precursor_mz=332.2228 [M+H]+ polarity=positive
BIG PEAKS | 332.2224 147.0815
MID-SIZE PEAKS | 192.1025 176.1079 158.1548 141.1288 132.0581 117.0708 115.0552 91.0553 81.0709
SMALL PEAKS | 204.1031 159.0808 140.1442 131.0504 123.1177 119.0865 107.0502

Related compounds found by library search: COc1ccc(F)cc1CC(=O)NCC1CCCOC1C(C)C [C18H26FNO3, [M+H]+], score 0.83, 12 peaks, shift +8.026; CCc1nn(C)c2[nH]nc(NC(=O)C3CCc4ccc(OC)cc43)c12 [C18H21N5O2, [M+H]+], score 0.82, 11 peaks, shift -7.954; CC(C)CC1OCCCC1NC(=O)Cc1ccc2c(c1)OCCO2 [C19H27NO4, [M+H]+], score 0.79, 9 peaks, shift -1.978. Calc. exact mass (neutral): 331.2147. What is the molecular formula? C20H29NO3. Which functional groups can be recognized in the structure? amide; methoxy; benzene ring. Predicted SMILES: COc1ccc2c(c1)C(C(=O)NCC1CCCOC1C(C)C)CC2. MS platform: Bruker timsTOF Pro 2. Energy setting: 20/40/60 eV combined. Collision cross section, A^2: 180.3.
